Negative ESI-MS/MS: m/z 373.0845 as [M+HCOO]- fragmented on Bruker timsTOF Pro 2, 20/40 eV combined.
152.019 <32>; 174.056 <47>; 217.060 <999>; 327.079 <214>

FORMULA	C15H15F3N2OS
SMILES	O=C(NCCc1cccs1)NCc1cccc(C(F)(F)F)c1
